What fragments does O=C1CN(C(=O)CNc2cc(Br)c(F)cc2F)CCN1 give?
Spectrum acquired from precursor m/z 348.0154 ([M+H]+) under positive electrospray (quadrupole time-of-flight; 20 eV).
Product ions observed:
- 101.071  60%
- 219.957  100%
- 290.995  5%
- 320.021  9%
- 330.989  4%
- 348.016  22%
CCS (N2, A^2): 171.3
